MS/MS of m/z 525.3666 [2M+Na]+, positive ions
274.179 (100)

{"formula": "C15H25NO2", "precursor_ion": "C30H50N2NaO4+", "fragments": "274.179 C15H25NNaO2+", "instrument": "Bruker timsTOF Pro 2", "collision_energy": "60 eV", "ccs": "231.1"}
